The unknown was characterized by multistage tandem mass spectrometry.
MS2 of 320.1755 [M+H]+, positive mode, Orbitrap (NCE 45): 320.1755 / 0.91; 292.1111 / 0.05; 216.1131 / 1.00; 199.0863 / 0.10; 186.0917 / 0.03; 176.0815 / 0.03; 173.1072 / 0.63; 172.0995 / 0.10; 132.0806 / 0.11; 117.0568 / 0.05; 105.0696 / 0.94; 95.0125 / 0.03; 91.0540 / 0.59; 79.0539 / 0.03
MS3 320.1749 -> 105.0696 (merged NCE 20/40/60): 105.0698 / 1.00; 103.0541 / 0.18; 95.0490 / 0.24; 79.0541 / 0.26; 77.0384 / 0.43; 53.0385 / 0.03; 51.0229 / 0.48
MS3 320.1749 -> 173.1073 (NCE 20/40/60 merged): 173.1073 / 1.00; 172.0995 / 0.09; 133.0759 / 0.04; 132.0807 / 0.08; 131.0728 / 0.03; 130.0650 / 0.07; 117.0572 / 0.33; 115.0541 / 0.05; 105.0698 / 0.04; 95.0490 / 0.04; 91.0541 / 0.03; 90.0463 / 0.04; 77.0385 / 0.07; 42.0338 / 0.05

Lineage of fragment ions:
C20H22N3O+ -(C12H13N3O)-> C8H9+
C20H22N3O+ -(C9H9NO)-> C11H13N2+
Q: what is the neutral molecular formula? C20H21N3O. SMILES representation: N(C(=O)c1ccc(-n2nc(C)cc2C)cc1)C(C)c1ccccc1. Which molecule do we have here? 4-(3,5-dimethylpyrazol-1-yl)-N-(1-phenylethyl)benzamide.
